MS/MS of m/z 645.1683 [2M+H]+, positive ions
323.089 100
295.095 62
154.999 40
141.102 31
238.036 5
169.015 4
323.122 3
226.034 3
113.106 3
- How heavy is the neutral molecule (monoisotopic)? 322.0810
- Which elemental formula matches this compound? C15H18N2O2S2
- Canonical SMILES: O=C(C1SCCc2sccc21)N1CCN(C2CC2)C(=O)C1
- Which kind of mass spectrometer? Bruker timsTOF Pro 2
- Collision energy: 40 eV
- Collision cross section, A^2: 239.4
